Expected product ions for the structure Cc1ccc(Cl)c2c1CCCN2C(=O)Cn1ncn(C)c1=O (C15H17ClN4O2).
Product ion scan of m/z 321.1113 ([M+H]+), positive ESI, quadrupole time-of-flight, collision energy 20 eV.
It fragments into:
# +++ (over 30%)
112.0514 [C4H6N3O+],140.0464
# ++ (5 to 30%)
194.0739 [C11H13ClN+],321.1118 [C15H18ClN4O2+]
# + (up to 5%)
182.0742 [C10H13ClN+]
Collision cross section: 169.0
